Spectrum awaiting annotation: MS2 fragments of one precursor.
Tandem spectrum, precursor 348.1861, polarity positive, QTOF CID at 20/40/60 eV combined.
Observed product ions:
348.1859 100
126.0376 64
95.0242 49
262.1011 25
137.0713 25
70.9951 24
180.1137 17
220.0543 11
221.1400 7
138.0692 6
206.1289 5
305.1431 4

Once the [M+H]+ adduct is accounted for, M = 348.1861 - 1.0073 = 347.1788 Da.
Accurate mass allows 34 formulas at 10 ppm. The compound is C17H25N5OS (+2.4 ppm, 8 rings plus double bonds).
Can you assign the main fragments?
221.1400 C11H17N4O+, loss of C6H9NS
220.0543 C10H10N3OS+, loss of C7H16N2
206.1289 C11H16N3O+, loss of C6H10N2S
180.1137 C9H14N3O+, loss of C8H12N2S
137.0713 C7H9N2O+, loss of C10H17N3S
126.0376 C6H8NS+, loss of C11H18N4O
95.0242 C4H3N2O+, loss of C13H23N3S
So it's CCc1nc(CN2CCN(C(=O)c3ccn(C(C)C)n3)CC2)cs1, which fits C17H25N5OS.
